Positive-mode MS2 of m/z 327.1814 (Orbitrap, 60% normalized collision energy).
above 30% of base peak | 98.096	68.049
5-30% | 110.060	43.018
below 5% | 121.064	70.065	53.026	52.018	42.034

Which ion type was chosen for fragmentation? [M+H]+. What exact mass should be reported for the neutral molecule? 326.1743. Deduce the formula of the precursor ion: C18H23N4O2+. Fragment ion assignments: 110.060 C6H8NO+, 98.096 C6H12N+, 68.049 C4H6N+. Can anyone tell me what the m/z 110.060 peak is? C6H8NO+. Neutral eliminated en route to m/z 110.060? C12H15N3O. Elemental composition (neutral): C18H22N4O2. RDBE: 10. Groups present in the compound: tertiary amine; nitrile; pyridine; piperidine. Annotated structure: Cc1noc(C)c1CN1CCC(COc2cc(C#N)ccn2)CC1.
